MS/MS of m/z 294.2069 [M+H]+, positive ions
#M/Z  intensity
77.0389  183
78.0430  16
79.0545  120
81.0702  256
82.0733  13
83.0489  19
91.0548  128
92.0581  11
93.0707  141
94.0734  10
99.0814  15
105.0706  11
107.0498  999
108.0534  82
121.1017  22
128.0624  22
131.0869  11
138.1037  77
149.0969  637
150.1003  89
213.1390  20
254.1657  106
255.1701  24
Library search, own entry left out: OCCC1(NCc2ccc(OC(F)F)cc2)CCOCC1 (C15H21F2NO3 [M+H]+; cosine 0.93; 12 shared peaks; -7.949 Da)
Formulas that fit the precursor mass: C17H27NO3 (+1.8 ppm), C14H28FNO4 (-2.1 ppm), C15H29F2NS (+2.5 ppm), C12H28ClN5O (+4.7 ppm), C11H28N5O2P (+5.3 ppm); 9 CHNOPSFCl formulas within 10 ppm
Formula: C17H27NO3
What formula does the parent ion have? C17H28NO3+
Suggested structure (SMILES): C(C)(C)Oc1cccc(CNC2(CCO)CCOCC2)c1
Which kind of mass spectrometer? Bruker timsTOF Pro 2
Which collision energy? 40 eV
Collision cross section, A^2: 176.4
